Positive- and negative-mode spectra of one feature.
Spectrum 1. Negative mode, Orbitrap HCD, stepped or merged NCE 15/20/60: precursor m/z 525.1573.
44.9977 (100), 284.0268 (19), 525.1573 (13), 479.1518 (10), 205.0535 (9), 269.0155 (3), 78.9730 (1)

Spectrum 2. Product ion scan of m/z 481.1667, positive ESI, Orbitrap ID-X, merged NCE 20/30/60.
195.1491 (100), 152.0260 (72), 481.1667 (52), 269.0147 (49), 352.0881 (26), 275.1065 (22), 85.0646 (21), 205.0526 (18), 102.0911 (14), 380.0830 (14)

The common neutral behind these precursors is 480.1591 from 525.1573 as [M+HCOO]-; 480.1594 from 481.1667 as [M+H]+.
Composition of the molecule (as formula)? C22H29ClN4O4S
Main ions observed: from the [M+HCOO]- precursor, 479.1518 C22H28ClN4O4S-; 284.0268 C11H11ClN3O2S-; 269.0155 C11H10ClN2O2S-; 205.0535 C11H10ClN2-
Propose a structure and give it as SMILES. c1cc(Cl)ccc1-n1nc(C)c(S(=O)(=O)N2CCC(C(=O)NCC3CCCO3)CC2)c1C
Title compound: 1-{[1-(4-CHLOROPHENYL)-3,5-DIMETHYL-1H-PYRAZOL-4-YL]SULFONYL}-N-[(OXOLAN-2-YL)METHYL]PIPERIDINE-4-CARBOXAMIDE
